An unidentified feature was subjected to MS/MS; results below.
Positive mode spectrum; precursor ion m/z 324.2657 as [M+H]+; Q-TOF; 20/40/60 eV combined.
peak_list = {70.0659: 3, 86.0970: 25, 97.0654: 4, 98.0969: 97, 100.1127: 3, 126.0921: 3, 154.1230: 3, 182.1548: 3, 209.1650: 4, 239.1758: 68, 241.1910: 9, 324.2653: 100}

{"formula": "C18H33N3O2", "smiles": "CCN(CC(=O)NCC1(N2CCCCC2)CCOCC1)C1CC1"}
